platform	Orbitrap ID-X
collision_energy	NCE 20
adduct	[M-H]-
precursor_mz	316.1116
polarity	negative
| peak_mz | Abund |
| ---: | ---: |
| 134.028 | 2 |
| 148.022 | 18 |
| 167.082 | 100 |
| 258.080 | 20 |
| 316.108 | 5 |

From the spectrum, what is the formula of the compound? C16H19N3O2S. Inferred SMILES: c1(CC(=O)NC2CCCCC2C(N)=O)nsc2ccccc12.
